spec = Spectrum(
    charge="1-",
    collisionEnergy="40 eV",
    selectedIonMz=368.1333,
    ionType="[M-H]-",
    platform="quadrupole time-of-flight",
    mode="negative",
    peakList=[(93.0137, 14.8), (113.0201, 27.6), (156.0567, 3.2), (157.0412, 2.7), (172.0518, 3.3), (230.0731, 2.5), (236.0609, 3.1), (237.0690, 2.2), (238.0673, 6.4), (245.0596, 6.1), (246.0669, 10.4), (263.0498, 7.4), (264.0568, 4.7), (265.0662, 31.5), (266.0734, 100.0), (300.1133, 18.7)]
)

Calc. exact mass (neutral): 369.1401. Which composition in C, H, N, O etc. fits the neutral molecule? C19H17F2N5O. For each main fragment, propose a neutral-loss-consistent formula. 156.0567 C9H6N3-; 113.0201 C6H3F2-; 93.0137 C6H2F-. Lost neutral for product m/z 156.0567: C10H10F2N2O. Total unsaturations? 13. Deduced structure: Cc1cccc(-c2nnnn2C2CC2C)c1NC(=O)c1cc(F)ccc1F.
